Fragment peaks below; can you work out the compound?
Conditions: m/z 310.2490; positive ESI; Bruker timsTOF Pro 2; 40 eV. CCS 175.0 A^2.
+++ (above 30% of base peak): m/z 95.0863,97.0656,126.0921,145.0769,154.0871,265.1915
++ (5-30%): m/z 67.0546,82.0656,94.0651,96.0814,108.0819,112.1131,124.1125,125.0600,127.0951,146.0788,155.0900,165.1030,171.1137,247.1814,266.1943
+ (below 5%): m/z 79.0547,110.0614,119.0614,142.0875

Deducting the [M+H]+ adduct from the precursor gives 310.2490 - 1.0073 = 309.2417 Da.
10 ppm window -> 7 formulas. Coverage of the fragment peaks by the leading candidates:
C17H31N3O2 +0.3 ppm, 75%
C10H31N9S -1.9 ppm, 29%
C10H28FN9O +5.3 ppm, 32%
C13H27N9 +9.0 ppm, 29%
In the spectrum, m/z 142.0875 is attributed to C7H12NO2+ from C17H31N3O2, which C10H28FN9O cannot reproduce.
With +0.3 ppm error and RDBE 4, C17H31N3O2 fits the fragments better than the alternatives.
The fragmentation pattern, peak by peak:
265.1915 C15H25N2O2+, loss of dimethylamine or ethylamine (C2H7N)
154.0871 C8H12NO2+, loss of C9H20N2
145.0769 C9H9N2+, loss of C8H23NO2
126.0921 C7H12NO+, loss of C10H20N2O
95.0863 C7H11+, loss of C10H21N3O2
Confirmed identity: rac-(3aR,7aR)-N-{[1-(dimethylamino)cyclohexyl]methyl}-octahydropyrano[3,4-c]pyrrole-3a-carboxamide, C17H31N3O2, CN(C)C1(CNC(=O)C23CNCC2CCOC3)CCCCC1
